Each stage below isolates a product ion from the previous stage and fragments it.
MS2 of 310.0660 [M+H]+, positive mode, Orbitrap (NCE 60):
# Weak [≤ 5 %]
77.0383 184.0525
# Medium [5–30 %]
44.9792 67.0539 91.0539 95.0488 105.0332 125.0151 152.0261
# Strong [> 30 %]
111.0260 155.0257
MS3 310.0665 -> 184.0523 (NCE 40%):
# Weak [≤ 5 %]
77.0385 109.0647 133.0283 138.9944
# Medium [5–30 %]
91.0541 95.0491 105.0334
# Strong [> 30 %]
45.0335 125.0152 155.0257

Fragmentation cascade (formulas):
C15H17ClNO2S+ -(C6H6OS)-> C9H11ClNO+
1. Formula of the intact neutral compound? C15H16ClNO2S
2. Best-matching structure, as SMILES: COC(=O)C(NCCc1cccs1)c1ccccc1Cl
